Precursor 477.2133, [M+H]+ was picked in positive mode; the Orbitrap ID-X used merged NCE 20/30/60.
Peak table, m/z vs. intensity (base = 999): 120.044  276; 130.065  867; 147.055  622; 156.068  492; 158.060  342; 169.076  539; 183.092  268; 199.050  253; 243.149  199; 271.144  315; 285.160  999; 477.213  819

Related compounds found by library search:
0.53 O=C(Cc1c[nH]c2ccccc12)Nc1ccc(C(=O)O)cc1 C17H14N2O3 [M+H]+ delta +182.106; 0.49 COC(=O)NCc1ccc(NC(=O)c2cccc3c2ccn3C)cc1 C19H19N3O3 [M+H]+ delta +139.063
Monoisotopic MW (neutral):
476.2060
Top-ranked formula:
C26H28N4O5
Class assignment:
Carboxylic acids and derivatives / Amino acids, peptides, and analogues
Predicted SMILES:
COC(=O)C(CC1(O)c2ccccc2N2C(=O)C(CC(C)C)NC21)n1cnc2ccccc2c1=O
